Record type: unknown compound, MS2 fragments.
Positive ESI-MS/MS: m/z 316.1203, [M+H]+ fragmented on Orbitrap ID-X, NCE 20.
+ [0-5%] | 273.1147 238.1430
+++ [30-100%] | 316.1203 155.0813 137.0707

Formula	C15H14FN5O2
Smiles	c1cc(-c2nnc(NC(=O)c3cc(C)n(CC)n3)o2)ccc1F
